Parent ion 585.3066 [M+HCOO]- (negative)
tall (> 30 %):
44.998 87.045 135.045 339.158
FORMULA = C32H44O7
FRAGMENTS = 135.045 C8H7O2-; 87.045 C4H7O2-; 44.998 CHO2-
CLASS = Pregnane steroids
NAME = Ciclesonide
SMILES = CC(C)C(=O)OCC(=O)C12OC(C3CCCCC3)OC1CC1C3CCC4=CC(=O)C=CC4(C)C3C(O)CC12C
INSTRUMENT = Orbitrap ID-X
COLLISION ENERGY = NCE 60%
